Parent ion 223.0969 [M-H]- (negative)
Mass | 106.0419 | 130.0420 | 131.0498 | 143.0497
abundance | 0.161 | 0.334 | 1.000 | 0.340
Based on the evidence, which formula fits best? C12H16O4
Deduce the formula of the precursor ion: C12H15O4-
Interpret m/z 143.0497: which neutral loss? C2H8O3
Which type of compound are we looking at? Cinnamyl alcohols
Natural-product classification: Polyketides; Aromatic polyketides
Please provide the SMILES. CC(O)C(O)C=Cc1cccc(O)c1CO
Which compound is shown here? Sordariol
Taxa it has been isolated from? Sordaria macrospora
MS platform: Orbitrap ID-X
Collision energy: NCE 60
